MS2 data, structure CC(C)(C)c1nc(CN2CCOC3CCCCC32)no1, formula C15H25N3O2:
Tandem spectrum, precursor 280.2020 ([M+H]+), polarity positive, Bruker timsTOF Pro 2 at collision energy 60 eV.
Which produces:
mz=69.070 int=13 <C5H9+>
mz=72.045 int=28 <C3H6NO+>
mz=74.060 int=13 <C3H8NO+>
mz=77.039 int=20 <C6H5+>
mz=79.055 int=46 <C6H7+>
mz=81.070 int=66 <C6H9+>
mz=83.085 int=10 <C6H11+>
mz=86.060 int=55 <C4H8NO+>
mz=98.060 int=24 <C5H8NO+>
mz=112.076 int=11 <C6H10NO+>
mz=124.111 int=10 <C8H14N+>
mz=154.123 int=100 <C9H16NO+>
Collision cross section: 169.9
